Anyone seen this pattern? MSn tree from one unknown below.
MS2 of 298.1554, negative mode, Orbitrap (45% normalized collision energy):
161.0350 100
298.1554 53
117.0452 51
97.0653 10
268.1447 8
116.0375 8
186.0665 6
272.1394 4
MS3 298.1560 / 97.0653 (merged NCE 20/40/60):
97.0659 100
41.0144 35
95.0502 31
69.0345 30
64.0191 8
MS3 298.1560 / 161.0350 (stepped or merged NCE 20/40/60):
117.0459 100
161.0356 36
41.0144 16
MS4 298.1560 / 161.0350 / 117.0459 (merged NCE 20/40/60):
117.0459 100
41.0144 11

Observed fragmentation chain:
C17H20N3O2-, minus C11H11N3O gives C6H9O-
ADDUCT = [M-H]-
FORMULA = C17H21N3O2
SMILES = O=C(c1cccc2[nH]cnc12)N1CCOCC2(CCCC2)C1
